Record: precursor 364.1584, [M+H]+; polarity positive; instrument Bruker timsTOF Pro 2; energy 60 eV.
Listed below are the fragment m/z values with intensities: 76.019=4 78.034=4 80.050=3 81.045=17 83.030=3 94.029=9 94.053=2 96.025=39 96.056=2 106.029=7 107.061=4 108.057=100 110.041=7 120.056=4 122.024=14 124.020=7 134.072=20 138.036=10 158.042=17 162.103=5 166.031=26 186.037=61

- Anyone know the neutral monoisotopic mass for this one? 363.1507
- Precursor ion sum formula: C17H20F2N5O2+
- What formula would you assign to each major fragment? 186.037 C8H6F2NO2+, 166.031 C8H5FNO2+, 158.042 C7H6F2NO+, 122.024 C6H4NO2+, 81.045 C4H5N2+
- Which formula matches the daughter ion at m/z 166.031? C8H5FNO2+
- From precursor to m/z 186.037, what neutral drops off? C9H14N4
- Elemental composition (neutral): C17H19F2N5O2
- Ring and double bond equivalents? 10
- Which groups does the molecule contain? amide; aniline nitrogen; pyridine; piperidine
- Deduced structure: O=C(NC1CCN(c2cccnn2)CC1)c1cccnc1OCC(F)F
